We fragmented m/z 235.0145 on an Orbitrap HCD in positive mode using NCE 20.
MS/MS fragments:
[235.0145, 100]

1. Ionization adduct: [M+H]+
2. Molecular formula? C8H5F3N2OS
3. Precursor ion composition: C8H6F3N2OS+
